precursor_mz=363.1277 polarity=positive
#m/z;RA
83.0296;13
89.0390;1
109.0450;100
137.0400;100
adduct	[M+H]+
candidate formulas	C19H20ClFN2O2 (+1.9 ppm), C12H22N6O3S2 (+2.6 ppm), C12H25ClFN2O5P (+8.4 ppm); 106 CHNOPSFCl formulas within 10 ppm
formula	C19H20ClFN2O2
smiles	Cc1cc(C(=O)Nc2ccc(CN3CCOCC3)c(Cl)c2)ccc1F
instrument	Bruker timsTOF Pro 2
collision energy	60 eV
ccs	193.4
